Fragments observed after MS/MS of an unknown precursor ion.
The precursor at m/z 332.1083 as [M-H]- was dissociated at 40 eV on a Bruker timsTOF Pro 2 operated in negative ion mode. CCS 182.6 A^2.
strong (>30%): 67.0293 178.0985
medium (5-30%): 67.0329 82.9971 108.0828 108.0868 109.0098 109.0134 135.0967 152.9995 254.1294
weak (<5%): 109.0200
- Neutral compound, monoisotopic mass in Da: 333.1147
- Assign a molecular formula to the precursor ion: C16H18N3O3S-
- Formula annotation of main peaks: 178.0985 C9H12N3O-, 109.0134 C6H5S-, 67.0293 C3H3N2-
- Annotation, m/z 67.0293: C3H3N2-
- Mass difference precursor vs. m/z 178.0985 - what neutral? C7H6O2S
- Molecular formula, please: C16H19N3O3S
- What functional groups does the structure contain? carboxylic acid, amide, thiophene, pyrazole
- Annotated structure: C1CCC(n2nccc2C(=O)NC(CC(=O)O)c2cccs2)C1
